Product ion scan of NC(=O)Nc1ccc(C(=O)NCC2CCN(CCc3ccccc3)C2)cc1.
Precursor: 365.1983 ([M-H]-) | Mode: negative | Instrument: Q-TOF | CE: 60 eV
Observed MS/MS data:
Product m/z|Intensity %|Annotation
92.0511|100|C6H6N-
119.0379|16|
134.0479|4|C7H6N2O-
147.0565|20|C8H7N2O-
175.0881|7|C10H11N2O-
